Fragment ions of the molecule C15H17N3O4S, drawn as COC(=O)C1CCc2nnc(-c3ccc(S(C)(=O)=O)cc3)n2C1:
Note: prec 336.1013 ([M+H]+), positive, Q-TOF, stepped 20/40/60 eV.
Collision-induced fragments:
High | 257.1160, 336.1018
Mid | 196.0869, 197.0951, 276.0803
Low | 182.0273, 225.0895, 304.0754
CCS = 181.7
